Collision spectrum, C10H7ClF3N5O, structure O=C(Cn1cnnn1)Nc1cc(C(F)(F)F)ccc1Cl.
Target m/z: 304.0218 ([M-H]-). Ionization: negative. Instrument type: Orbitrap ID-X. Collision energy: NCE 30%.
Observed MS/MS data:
{"mz": [158.022, 166.010, 185.032, 186.016, 193.998, 210.028, 212.043, 213.027, 240.038, 276.015, 304.021], "ab": [3, 3, 2, 59, 76, 3, 46, 35, 100, 5, 19], "ann": ["C7H3F3N-", "C8H2F2NO-", "", "C8H3F3NO-", "C7H4ClF3N-", "", "", "", "", "", "C10H6ClF3N5O-"]}
